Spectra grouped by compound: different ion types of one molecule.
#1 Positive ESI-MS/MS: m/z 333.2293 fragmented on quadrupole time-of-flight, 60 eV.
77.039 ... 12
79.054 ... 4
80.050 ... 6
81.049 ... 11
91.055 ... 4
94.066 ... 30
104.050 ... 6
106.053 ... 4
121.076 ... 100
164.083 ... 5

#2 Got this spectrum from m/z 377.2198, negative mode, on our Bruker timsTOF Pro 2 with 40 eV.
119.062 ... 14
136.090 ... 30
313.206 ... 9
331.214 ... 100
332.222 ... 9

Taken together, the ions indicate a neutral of 332.2220 from 333.2293 as [M+H]+; 332.2216 from 377.2198 as [M+HCOO]-.
Question: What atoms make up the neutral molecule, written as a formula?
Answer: C18H28N4O2
Question: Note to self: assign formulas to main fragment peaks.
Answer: from the [M+HCOO]- precursor, 332.222 C18H28N4O2-; 331.214 C18H27N4O2-; 313.206 C18H25N4O-; 119.062 C7H7N2-
Question: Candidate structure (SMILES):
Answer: O=C(NC1CCC2(CCOCC2)CC1)NC1CCc2[nH]ncc2C1
